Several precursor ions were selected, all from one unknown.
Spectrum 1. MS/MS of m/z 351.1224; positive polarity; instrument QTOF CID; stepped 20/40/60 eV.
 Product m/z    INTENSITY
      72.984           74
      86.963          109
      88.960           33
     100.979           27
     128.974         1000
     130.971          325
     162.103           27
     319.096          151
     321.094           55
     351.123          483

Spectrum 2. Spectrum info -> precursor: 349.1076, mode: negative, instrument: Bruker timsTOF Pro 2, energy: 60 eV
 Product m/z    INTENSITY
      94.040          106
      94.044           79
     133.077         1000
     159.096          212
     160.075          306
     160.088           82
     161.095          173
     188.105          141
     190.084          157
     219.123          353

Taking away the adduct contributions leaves 350.1151 from 351.1224 as [M+H]+; 350.1149 from 349.1076 as [M-H]-.
Question: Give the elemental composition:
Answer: C16H19ClN4O3
Question: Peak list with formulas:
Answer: from the [M+H]+ precursor, 319.096 C15H16ClN4O2+; 128.974 C5H2ClO2+; 72.984 C3H2Cl+
Question: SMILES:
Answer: COCc1n[nH]c(C2CN(C(=O)c3ccoc3Cl)CC2C2CC2)n1
